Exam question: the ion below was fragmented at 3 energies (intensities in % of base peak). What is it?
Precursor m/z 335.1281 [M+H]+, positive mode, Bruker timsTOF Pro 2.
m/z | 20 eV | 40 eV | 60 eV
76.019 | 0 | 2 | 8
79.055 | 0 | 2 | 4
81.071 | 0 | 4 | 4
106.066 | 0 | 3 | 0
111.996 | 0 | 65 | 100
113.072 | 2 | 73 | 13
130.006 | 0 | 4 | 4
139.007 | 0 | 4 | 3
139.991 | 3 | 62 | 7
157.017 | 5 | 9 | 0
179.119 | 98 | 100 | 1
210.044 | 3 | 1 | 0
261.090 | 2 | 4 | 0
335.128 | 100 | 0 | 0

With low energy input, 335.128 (C16H20ClN4O2+) is the prominent product ion; with high energy input, 111.996 (C5H3ClN+) is.
Note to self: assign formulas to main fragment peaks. 179.119 C10H15N2O+, 139.991 C6H3ClNO+, 113.072 C5H9N2O+, 111.996 C5H3ClN+. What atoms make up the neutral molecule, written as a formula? C16H19ClN4O2. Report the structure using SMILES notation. CCc1nnc(CC2CCC(NC(=O)c3ncccc3Cl)C2)o1.
